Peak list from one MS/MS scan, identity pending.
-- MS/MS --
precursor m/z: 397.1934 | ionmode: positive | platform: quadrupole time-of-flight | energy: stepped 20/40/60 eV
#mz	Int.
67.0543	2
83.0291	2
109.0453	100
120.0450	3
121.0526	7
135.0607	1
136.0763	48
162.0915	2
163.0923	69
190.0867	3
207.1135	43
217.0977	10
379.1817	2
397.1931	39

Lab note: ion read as [M+H]+, so M = 397.1934 - 1.0073 = 396.1861 Da.
We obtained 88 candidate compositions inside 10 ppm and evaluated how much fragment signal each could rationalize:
C20H26F2N2O4 +0.2 ppm, 100%
C16H25FN8OS +1.3 ppm, 100%
C13H26F2N8O2S -1.6 ppm, 99%
C23H25FN2O3 +3.0 ppm, 100%
C13H23F3N8O3 +4.0 ppm, 100%
The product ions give C23H25FN2O3 and C20H26F2N2O4 the same support; formula: C23H25FN2O3 (+3.0 ppm, RDBE 12).
Fragment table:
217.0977 C12H13N2O2+, loss of C11H13FO
190.0867 C11H12NO2+, loss of C12H14FNO
163.0923 C11H12F+, loss of C12H14N2O3
136.0763 C8H10NO+, loss of C15H16FNO2
121.0526 C7H7NO+, loss of C16H19FNO2
109.0453 C7H6F+, loss of C16H20N2O3; fluorobenzyl
Candidate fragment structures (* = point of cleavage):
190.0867 *C1CCN(c2ccccc2OC)C1=O
163.0923 *C1(c2ccc(F)cc2)CCCC1
136.0763 *CN(*)c1ccccc1OC
121.0526 *N(*)c1ccccc1OC
With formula C23H25FN2O3, the structure that explains the spectrum is COc1ccccc1N1CCC(NC(=O)C2(c3ccc(F)cc3)CCCC2)C1=O.
